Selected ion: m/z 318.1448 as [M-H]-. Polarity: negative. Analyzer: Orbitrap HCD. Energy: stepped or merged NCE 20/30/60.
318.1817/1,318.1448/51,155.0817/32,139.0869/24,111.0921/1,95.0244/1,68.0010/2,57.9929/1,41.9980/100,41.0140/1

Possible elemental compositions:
C9H18FN9O3 (+1.3 ppm), C15H24F2NO2P (+2.5 ppm), C16H21N3O4 (-3.5 ppm); 15 CHNOPSFCl formulas within 5 ppm
Formula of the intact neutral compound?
C16H21N3O4
Peak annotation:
41.9980 CNO-
Marker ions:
41.9980 = cyanate
Compute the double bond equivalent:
8
Anyone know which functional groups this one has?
amide; methoxy; benzene ring
Assigned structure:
CCC(CC)C(=O)Nc1nonc1-c1ccc(OC)c(OC)c1
